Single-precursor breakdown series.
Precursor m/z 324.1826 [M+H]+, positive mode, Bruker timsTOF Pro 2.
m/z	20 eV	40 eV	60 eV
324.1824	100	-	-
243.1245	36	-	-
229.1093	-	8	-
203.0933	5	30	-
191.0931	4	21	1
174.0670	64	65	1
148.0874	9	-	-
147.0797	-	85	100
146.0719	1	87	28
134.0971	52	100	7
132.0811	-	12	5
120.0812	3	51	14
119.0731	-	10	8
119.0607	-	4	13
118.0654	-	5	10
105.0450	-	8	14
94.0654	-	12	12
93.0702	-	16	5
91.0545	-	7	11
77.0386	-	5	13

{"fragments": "243.1245 C13H15N4O+, 203.0933 C10H11N4O+, 191.0931 C9H11N4O+, 174.0670 C9H8N3O+, 146.0719 C8H8N3+, 134.0971 C9H12N+, 132.0811 C9H10N+, 120.0812 C8H10N+", "formula": "C18H21N5O", "smiles": "Cc1cc(C(=O)N2CCCC2c2cccn2C)c2cnn(C)c2n1"}
